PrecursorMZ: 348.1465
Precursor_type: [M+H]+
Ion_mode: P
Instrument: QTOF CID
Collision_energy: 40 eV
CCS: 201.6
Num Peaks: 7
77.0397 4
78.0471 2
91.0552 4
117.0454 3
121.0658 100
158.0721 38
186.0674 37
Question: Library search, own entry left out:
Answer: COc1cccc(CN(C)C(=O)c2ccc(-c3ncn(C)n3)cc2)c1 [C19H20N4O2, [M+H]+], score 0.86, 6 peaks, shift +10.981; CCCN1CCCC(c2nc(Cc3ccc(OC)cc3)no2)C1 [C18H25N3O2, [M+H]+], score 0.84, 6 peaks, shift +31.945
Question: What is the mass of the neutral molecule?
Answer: 347.1382
Question: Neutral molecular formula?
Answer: C19H17N5O2
Question: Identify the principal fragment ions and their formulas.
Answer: 158.0721 C9H8N3+; 121.0658 C8H9O+; 77.0397 C6H5+
Question: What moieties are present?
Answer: methoxy; benzene ring
Question: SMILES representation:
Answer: COc1ccc(Cc2noc(-c3ccc(-c4nnc(C)[nH]4)cc3)n2)cc1
Question: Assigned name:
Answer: 3-[(4-methoxyphenyl)methyl]-5-[4-(5-methyl-4H-1,2,4-triazol-3-yl)phenyl]-1,2,4-oxadiazole
